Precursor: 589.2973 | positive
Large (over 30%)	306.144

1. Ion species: [2M+Na]+
2. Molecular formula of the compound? C13H21N3O4
3. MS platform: Bruker timsTOF Pro 2
4. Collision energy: 40 eV
5. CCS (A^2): 222.2
